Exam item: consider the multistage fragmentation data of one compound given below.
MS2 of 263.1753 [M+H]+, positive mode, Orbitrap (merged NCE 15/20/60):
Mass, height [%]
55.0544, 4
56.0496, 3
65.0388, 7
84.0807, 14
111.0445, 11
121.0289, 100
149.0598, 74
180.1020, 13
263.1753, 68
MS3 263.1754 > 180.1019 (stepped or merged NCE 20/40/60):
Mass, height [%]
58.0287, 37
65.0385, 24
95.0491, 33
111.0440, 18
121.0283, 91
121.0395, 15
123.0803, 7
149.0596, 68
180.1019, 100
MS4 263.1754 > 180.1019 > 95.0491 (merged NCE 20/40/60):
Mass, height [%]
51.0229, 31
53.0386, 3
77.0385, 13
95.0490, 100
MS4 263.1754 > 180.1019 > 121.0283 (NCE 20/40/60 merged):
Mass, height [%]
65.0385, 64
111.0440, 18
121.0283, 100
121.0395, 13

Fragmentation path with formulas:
C15H23N2O2+ -(C5H9N)-> C10H14NO2+ -(C4H7NO)-> C6H7O+
C15H23N2O2+ -(C5H9N)-> C10H14NO2+ -(C3H9N)-> C7H5O2+
- From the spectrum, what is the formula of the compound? C15H22N2O2
- Top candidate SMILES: CCOc1ccc(C(=O)N(C)C2CCNCC2)cc1
- Name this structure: 4-ethoxy-N-methyl-N-piperidin-4-ylbenzamide
